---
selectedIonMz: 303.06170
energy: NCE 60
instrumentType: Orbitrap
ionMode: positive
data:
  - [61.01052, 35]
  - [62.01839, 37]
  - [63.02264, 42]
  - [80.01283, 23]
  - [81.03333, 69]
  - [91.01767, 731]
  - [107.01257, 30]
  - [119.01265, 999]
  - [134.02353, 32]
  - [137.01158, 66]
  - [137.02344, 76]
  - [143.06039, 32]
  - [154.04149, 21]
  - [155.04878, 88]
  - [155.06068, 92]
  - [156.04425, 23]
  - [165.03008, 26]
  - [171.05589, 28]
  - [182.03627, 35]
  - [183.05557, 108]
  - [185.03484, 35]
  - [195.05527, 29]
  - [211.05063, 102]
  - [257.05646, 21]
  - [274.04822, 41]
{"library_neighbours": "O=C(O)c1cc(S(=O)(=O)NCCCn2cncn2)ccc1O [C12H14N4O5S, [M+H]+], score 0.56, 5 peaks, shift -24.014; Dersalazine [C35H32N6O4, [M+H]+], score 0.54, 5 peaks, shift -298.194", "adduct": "[M+H]+", "candidate_formulas": "C14H10N2O6 (+1.8 ppm), C7H16ClFN6S2 (-2.0 ppm), C10H17F2O4PS (-3.0 ppm), C12H15O7P (-3.7 ppm), C11H14ClF3O4 (+3.8 ppm); 34 CHNOPSFCl formulas within 5 ppm", "formula": "C14H10N2O6", "name": "Olsalazine", "smiles": "Oc1ccc(N=Nc2ccc(O)c(C(=O)O)c2)cc1C(=O)O"}
